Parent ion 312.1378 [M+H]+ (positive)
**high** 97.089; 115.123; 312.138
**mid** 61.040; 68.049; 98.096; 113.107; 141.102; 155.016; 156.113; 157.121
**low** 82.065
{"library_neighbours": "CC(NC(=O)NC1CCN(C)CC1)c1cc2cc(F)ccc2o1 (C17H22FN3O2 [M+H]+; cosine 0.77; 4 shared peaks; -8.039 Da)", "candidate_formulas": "C14H21N3O3S (+0.5 ppm), C12H23F2N3S2 (+1.2 ppm), C12H23FNO5P (+2.4 ppm), C11H19F6NO2 (-4.7 ppm); 17 CHNOPSFCl formulas within 5 ppm", "formula": "C14H21N3O3S", "precursor_ion": "C14H22N3O3S+", "groups": "sulfonamide; urea; benzene ring", "name": "tolazamide", "smiles": "Cc1ccc(S(=O)(=O)NC(=O)NN2CCCCCC2)cc1", "instrument": "Orbitrap ID-X", "collision_energy": "NCE 20"}
